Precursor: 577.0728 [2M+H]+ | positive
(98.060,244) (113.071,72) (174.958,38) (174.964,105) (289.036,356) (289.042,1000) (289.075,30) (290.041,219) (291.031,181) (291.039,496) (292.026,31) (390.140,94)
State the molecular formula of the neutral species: C11H13ClN2O3S
Predicted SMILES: CN1CC(NS(=O)(=O)c2ccccc2Cl)CC1=O
MS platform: Bruker timsTOF Pro 2
CE: 40 eV
